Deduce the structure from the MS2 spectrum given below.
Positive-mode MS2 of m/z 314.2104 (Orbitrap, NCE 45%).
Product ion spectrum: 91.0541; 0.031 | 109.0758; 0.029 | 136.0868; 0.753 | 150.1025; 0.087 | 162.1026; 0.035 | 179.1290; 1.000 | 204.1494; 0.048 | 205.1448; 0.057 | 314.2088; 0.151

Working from [M+H]+: M = 314.2104 - 1.0073 = 313.2031 Da.
5 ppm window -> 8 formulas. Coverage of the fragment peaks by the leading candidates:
C13H24FN7O +1.6 ppm, 100%
C10H25F2N7O2 -2.1 ppm, 100%
C20H27NO2 -3.4 ppm, 99%
C11H29FN5O2P -3.7 ppm, 100%
Tied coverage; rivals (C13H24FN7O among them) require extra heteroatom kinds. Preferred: C20H27NO2, -3.4 ppm, RDBE 8.
Here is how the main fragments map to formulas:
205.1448 C13H19NO+, loss of C7H9O
179.1290 C11H17NO+, loss of C9H11O
162.1026 C11H14O+, loss of C9H14NO
150.1025 C10H14O+, loss of C10H14NO
136.0868 C9H12O+, loss of C11H16NO
91.0541 C7H7+, loss of C13H21NO2; benzyl/tropylium
Confirmed: Cc1ccc(NCC(O)COc2cc(C)ccc2C(C)C)cc1 (C20H27NO2).
